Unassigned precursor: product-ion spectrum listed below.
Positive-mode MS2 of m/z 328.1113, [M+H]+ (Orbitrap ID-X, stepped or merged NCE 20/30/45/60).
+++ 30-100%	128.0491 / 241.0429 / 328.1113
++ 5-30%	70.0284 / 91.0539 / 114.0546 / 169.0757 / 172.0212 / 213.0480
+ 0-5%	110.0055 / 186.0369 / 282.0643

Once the [M+H]+ adduct is accounted for, M = 328.1113 - 1.0073 = 327.1040 Da.
The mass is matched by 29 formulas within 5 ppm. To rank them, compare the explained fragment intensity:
C17H17N3O2S -0.4 ppm, 98%
C8H19FN7O2PS -0.7 ppm, 98%
C10H14FN9OS +4.3 ppm, 93%
C16H19ClFNO3 +0.8 ppm, 88%
Candidate C17H17N3O2S preferred (-0.4 ppm, RDBE 11); candidates such as C8H19FN7O2PS achieve the same coverage only with more heteroatom kinds.
Fragment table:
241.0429 C13H9N2OS+, loss of morpholine (C4H9NO)
213.0480 C12H9N2S+, loss of C5H9NO2
114.0546 C5H8NO2+, loss of C12H10N2S
70.0284 C3H4NO+, loss of C14H14N2OS
Correct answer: Cc1nn(-c2ccccc2)c2sc(C(=O)N3CCOCC3)cc12 with formula C17H17N3O2S
